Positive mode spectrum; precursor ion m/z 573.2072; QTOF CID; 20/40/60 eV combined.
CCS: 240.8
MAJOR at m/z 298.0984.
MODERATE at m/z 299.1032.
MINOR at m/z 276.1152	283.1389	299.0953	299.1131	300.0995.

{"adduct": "[2M+Na]+", "formula": "C14H17N3OS"}
